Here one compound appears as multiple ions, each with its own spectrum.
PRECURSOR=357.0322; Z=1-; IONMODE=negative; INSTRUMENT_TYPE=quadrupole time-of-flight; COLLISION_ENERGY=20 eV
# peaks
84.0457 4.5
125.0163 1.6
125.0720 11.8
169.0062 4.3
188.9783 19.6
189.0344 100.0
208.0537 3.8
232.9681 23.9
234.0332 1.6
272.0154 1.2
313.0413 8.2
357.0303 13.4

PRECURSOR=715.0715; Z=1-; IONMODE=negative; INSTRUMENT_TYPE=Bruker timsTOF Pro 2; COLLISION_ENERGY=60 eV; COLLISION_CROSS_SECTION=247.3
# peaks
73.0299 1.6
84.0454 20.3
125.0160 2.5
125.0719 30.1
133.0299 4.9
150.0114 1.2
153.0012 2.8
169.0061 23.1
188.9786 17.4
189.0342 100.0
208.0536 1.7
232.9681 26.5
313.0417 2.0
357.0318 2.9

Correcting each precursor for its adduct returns 358.0395 from 357.0322 as [M-H]-; 358.0394 from 715.0715 as [2M-H]-.
Write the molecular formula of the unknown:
C14H15ClN2O5S
Fragmentation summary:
from the [2M-H]- precursor, 232.9681 C8H6ClO4S-, 189.0342 C6H9N2O3S-, 169.0061 C8H6ClO2-, 125.0719 C6H9N2O-, 84.0454 C4H6NO-
Propose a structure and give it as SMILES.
CCc1onc(C)c1NS(=O)(=O)c1cc(Cl)cc(C(=O)O)c1C
